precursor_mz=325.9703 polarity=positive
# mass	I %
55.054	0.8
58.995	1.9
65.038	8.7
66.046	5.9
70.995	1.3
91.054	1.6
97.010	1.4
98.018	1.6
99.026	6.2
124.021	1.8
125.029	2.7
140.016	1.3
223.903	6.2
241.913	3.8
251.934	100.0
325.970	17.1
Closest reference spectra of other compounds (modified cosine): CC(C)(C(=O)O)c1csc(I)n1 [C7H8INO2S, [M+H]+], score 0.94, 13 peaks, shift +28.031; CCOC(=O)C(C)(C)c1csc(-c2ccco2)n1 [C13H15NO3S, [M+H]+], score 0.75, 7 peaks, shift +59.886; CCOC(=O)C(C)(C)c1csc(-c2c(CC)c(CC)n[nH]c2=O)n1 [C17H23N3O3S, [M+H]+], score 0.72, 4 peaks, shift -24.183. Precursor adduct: [M+H]+. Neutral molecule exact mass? 324.9633. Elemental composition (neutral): C9H12INO2S. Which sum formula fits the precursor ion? C9H13INO2S+. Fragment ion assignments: 251.934 C6H7INS+. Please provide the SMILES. CCOC(=O)C(C)(C)c1csc(I)n1. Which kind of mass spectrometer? Orbitrap ID-X. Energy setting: merged NCE 20/30/60.
